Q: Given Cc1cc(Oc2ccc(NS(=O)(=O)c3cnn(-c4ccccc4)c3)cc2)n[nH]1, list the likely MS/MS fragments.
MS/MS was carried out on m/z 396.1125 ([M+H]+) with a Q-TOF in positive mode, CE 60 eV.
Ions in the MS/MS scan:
82.0535 (0.25) <C4H6N2+>
92.0501 (0.28) <C6H6N+>
104.0502 (0.19)
105.0452 (0.21)
107.0609 (0.36)
115.0549 (0.15)
119.0610 (1.00)
130.0658 (0.23)
131.0717 (0.23)
133.0768 (0.23) <C8H9N2+>
160.0874 (0.28) <C9H10N3+>
188.0827 (0.58) <C10H10N3O+>
